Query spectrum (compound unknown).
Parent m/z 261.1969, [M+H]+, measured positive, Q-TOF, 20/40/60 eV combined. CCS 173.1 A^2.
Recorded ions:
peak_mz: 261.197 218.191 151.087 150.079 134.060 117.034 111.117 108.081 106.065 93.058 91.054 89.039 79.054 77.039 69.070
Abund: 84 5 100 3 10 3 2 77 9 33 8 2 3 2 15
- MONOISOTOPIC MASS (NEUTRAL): 260.1889
- List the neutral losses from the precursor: CHNO (isocyanic acid) to 218.191
- Which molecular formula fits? C16H24N2O
- What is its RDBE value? 6
- Key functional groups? amide; aniline nitrogen; benzene ring
- Putative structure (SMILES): C1CCC(CCCNc2cc(C(N)=O)ccc2C)C1
